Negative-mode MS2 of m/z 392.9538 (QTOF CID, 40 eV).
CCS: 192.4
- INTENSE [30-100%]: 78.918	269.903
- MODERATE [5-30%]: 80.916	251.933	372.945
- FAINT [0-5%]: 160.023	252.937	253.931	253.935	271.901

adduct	[M-H]-
neutral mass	393.9587
formula	C16H9BrF2N2OS
precursor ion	C16H8BrF2N2OS-
neutral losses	FH (hydrogen fluoride) to 372.945
diagnostic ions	78.918 = bromide
smiles	O=C(Nc1c(F)cc(Br)cc1F)c1cnc(-c2ccccc2)s1
